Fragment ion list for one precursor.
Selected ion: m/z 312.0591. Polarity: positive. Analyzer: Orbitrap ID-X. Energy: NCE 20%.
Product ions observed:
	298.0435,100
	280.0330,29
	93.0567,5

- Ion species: [M+H]+
- The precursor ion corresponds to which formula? C13H9F3N3O3+
- From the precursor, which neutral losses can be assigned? CH4O (methanol) to 280.0330
- Neutral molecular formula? C13H8F3N3O3
- Write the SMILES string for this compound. COC(=O)c1cnn2c(C(F)(F)F)cc(-c3ccco3)nc12
